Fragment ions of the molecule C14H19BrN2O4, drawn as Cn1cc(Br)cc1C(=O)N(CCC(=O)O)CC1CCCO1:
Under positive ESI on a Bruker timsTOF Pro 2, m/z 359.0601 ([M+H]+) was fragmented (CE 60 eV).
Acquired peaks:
productMz = [78.0347, 79.0424, 107.0372, 116.9312, 130.9498, 144.9287, 157.9610, 185.9556]
i = [9, 17, 6, 4, 30, 2, 71, 100]
ion = ["C5H4N+", "C5H5N+", "C6H5NO+", "", "", "", "C5H5BrN+", "C6H5BrNO+"]
